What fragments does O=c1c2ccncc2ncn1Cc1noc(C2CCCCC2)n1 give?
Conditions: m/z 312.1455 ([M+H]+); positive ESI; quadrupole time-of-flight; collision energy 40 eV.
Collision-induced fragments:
- [83.0861] 6 C6H11+
- [119.0485] 2
- [132.0559] 3 C7H6N3+
- [133.0399] 3
- [148.0512] 100 C7H6N3O+
- [161.0592] 9
- [173.0585] 7
- [187.0619] 48
- [203.0568] 24
- [312.1457] 48 C16H18N5O2+
CCS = 184.3
